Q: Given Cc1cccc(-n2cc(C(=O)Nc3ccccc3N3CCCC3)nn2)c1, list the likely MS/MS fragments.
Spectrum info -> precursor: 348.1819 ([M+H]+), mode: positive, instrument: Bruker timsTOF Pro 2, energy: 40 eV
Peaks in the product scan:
strong (>30%): 120.081 [C8H10N+] 144.069 [C9H8N2+] 145.076 [C9H9N2+] 147.056 [C8H7N2O+] 158.061 [C10H8NO+] 159.092 [C10H11N2+] 172.100 [C11H12N2+] 173.107 [C11H13N2+] 185.108 189.103 [C11H13N2O+] 201.103
medium (5-30%): 91.055 [C7H7+] 118.066 [C8H8N+] 130.066 [C9H8N+] 132.081 [C9H10N+] 134.097 [C9H12N+] 162.092 170.084 [C11H10N2+] 171.092 [C11H11N2+]
